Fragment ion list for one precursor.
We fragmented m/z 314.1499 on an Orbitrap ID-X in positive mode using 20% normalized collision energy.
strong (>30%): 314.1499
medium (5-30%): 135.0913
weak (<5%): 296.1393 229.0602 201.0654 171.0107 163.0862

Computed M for [M+H]+: 314.1499 - 1.0073 = 313.1426
Within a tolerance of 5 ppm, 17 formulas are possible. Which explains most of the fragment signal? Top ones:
C17H19N3O3 -0.1 ppm, 84%
C12H20ClN7O +2.7 ppm, 55%
C10H16FN9O2 +4.9 ppm, 55%
Fragments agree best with C17H19N3O3, which has 10 rings plus double bonds and a -0.1 ppm error.
Breaking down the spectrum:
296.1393 C17H18N3O2+, loss of water (H2O)
135.0913 C8H11N2+, loss of C9H9NO3
Identified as O=C(Cc1cn2c(n1)CCCC2)NCc1ccc(C(=O)O)cc1 (molecular formula C17H19N3O3).
